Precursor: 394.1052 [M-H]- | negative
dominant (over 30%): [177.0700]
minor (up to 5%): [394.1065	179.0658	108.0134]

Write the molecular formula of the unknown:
C15H20F3N3O4S
Assign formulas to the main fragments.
177.0700 C6H13N2O2S-, 108.0134 C2H6NO2S-
In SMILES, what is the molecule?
CCNS(=O)(=O)C1CCN(C(=O)NCc2ccc(OC(F)(F)F)cc2)C1
Name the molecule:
3-(ethylsulfamoyl)-N-{[4-(trifluoromethoxy)phenyl]methyl}pyrrolidine-1-carboxamide
Instrument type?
Bruker timsTOF Pro 2
Collision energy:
20 eV
Collision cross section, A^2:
185.6
